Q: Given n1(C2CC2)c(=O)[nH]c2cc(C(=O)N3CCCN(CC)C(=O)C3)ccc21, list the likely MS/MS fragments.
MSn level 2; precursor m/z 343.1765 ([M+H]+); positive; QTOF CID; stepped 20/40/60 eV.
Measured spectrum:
130.0592 6
131.0687 3
133.0398 4 C7H5N2O+
145.0765 2 C9H9N2+
161.0353 6 C8H5N2O2+
173.0718 13 C10H9N2O+
201.0669 100 C11H9N2O2+
343.1771 2 C18H23N4O3+
Collision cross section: 185.1
